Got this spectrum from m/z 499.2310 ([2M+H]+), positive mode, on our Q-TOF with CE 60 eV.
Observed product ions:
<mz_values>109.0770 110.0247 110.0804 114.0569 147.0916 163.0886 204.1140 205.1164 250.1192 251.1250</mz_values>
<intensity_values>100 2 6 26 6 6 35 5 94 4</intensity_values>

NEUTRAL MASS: 249.1113
FORMULA: C12H15N3O3
FRAGMENTS: 250.1192 C12H16N3O3+, 204.1140 C11H14N3O+, 109.0770 C6H9N2+
SMILES: Cc1cncc(NC(=O)C2CCC(C(=O)O)N2)c1
NAME: (2S,5R)-5-[(5-methylpyridin-3-yl)carbamoyl]pyrrolidine-2-carboxylic acid
